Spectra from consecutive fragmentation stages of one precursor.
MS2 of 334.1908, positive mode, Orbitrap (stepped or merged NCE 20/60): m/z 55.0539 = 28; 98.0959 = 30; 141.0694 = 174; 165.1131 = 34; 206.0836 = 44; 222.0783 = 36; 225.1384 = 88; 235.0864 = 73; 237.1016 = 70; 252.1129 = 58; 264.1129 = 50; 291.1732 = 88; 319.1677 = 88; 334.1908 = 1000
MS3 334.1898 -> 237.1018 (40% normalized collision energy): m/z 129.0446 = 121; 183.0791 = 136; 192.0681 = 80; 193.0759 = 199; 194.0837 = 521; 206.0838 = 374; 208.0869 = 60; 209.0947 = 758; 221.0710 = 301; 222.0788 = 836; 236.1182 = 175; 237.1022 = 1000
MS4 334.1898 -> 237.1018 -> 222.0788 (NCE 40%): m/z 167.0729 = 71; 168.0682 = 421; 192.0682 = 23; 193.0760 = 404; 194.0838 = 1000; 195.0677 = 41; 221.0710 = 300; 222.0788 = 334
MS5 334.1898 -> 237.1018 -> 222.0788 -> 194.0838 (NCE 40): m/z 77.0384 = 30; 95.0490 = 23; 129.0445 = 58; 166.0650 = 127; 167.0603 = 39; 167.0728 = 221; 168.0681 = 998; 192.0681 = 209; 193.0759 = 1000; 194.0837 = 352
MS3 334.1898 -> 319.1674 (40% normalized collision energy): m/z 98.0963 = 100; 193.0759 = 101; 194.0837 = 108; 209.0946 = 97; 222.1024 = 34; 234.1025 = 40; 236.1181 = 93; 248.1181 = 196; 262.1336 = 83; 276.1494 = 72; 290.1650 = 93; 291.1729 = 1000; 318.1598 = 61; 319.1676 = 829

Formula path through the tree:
C21H24N3O+ -(C6H11N)-> C15H13N2O+ -(CH3)-> C14H10N2O+ -(CO)-> C13H10N2+
C21H24N3O+ -(CH3)-> C20H21N3O+
1. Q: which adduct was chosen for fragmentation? [M+H]+
2. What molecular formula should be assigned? C21H23N3O
3. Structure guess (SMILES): COc1ccc(-c2nc(N3CCCC(C)C3)c3ccccc3n2)cc1
